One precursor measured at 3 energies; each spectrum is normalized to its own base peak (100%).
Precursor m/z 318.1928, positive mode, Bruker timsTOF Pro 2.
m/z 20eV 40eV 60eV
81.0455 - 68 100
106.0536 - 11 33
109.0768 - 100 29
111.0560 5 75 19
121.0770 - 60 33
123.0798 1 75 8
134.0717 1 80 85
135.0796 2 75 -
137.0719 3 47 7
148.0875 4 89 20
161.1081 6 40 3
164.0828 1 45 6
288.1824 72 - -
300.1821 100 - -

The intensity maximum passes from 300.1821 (C16H22N5O+) at low energy to 81.0455 (C4H5N2+) at high energy.
Adduct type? [M+H]+. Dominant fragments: 300.1821 C16H22N5O+; 288.1824 C15H22N5O+; 164.0828 C8H10N3O+; 161.1081 C10H13N2+; 148.0875 C8H10N3+; 137.0719 C7H9N2O+; 134.0717 C7H8N3+; 121.0770 C7H9N2+. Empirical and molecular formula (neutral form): C16H23N5O2. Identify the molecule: (2S,3S)-N-[(2-methoxypyrimidin-4-yl)methyl]-2-[1-(propan-2-yl)-1H-pyrazol-5-yl]oxolan-3-amine. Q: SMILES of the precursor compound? COc1nccc(CNC2CCOC2c2ccnn2C(C)C)n1.
